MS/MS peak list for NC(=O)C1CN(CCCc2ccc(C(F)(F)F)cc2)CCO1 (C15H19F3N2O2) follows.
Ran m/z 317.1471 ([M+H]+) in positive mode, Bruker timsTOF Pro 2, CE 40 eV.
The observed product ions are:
High, >30%: 159.0423 [C8H6F3+], 100.0760 [C5H10NO+], 272.1264 [C14H17F3NO+]
Mid, 5-30%: 86.0602 [C4H8NO+], 70.0654 [C4H8N+], 167.0671 [C10H9F2+]
Low, <5%: 72.0811 [C4H10N+], 85.0525 [C4H7NO+], 109.0451 [C7H6F+], 317.1470 [C15H20F3N2O2+]
CCS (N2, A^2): 163.5
